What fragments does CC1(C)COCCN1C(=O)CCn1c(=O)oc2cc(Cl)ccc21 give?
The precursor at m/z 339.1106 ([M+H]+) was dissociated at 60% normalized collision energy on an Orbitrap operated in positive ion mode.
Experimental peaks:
44.0496: 8
55.0180: 35
98.0604: 100
138.0112: 4
182.0015: 8
